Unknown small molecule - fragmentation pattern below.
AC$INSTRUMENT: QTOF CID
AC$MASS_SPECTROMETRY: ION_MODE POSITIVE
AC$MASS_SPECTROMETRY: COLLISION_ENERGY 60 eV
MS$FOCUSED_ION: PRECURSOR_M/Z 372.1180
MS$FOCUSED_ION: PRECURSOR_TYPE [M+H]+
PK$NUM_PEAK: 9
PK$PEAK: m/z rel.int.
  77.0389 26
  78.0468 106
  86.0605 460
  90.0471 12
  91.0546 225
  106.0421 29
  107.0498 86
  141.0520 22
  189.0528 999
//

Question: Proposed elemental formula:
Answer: C16H16F3N3O4
Question: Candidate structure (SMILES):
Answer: O=C(Cc1cccc(OCC(F)(F)F)c1)N1CCOCC1c1ncon1
